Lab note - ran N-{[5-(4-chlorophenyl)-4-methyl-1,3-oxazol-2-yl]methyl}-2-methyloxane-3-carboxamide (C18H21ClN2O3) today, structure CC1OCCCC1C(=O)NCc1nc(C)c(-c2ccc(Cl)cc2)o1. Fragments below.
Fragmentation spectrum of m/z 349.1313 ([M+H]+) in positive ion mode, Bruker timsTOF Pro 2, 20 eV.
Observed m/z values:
99.081 <0.27> 127.076 <0.15> 137.015 <0.04> 206.037 <0.72> 223.064 <0.30> 349.132 <1.00>
CCS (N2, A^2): 188.3
